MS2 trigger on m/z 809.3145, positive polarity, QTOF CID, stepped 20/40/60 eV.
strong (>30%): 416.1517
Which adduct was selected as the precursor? [2M+Na]+. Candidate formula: C21H23N5OS. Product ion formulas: 416.1517 C21H23N5NaOS+.
